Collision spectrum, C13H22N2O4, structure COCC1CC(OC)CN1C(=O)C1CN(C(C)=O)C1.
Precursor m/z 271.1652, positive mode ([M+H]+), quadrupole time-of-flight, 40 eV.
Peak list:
+++ (above 30% of base peak): 82.065 [C5H8N+]	94.065 [C6H8N+]	114.092 [C6H12NO+]	158.118 [C8H16NO2+]	168.102 [C9H14NO2+] | ++ (5-30%): 71.049 [C4H7O+]	80.049 [C5H6N+]	86.060 [C4H8NO+]	96.080 [C6H10N+]	97.066 [C6H9O+]	100.039 [C4H6NO2+]	126.091 [C7H12NO+]	128.107 [C7H14NO+]	146.117 [C7H16NO2+] | + (below 5%): 67.055 [C5H7+]	68.050 [C4H6N+]	84.045 [C4H6NO+]	85.066 [C5H9O+]	96.044 [C5H6NO+]	136.076 [C8H10NO+]
Ion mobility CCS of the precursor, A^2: 162.6
